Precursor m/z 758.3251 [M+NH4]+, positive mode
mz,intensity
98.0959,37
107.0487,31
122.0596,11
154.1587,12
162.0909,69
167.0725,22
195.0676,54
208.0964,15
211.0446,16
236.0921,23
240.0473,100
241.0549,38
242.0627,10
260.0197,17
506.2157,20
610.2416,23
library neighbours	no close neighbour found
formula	C37H48N4O8S2
class	Carboxylic acids and derivatives / Amino acids, peptides, and analogues
smiles	CCCCC1(CCCC)CN(c2ccccc2)c2cc(SC)c(OCC(=O)NC(C(=O)NC(CC)C(=O)O)c3ccc(O)cc3)cc2S(=O)(=O)N1
name	Odevixibat
instrument	Orbitrap ID-X
collision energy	stepped or merged NCE 15/20/60
